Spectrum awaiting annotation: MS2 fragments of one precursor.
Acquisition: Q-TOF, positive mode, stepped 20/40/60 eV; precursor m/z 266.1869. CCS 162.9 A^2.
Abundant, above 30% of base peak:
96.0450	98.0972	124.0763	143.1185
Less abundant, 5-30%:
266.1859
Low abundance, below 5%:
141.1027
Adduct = [M+H]+
Formula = C14H23N3O2
Smiles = CCc1noc(C)c1CN1CCCCC1(C)C(N)=O
